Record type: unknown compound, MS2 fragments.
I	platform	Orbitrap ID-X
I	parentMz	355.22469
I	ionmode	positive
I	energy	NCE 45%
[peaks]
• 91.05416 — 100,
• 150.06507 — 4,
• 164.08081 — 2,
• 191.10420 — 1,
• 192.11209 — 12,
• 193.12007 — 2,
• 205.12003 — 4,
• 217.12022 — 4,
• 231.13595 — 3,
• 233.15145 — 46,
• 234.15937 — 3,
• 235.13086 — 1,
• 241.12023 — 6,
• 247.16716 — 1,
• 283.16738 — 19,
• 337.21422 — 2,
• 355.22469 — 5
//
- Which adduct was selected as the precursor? [M+H]+
- Formula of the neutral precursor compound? C19H26N6O
- Can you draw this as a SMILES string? CCCn1cnc2c(NCc3ccccc3)nc(NC(CC)CO)nc21
- Name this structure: Ca2+ channel agonist 1
